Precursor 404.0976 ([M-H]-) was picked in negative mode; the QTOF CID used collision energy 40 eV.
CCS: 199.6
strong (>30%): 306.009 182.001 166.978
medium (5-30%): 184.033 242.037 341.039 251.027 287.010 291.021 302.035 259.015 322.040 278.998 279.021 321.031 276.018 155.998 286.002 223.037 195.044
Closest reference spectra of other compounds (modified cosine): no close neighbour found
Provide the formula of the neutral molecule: C17H19ClF3N3O3
Tentative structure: O(c1c(Cl)cc(C(=O)NC(c2cnn(C)c2)C(F)(F)F)cc1OC)C(C)C
Name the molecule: 3-chloro-5-methoxy-4-(propan-2-yloxy)-N-[2,2,2-trifluoro-1-(1-methyl-1H-pyrazol-4-yl)ethyl]benzamide
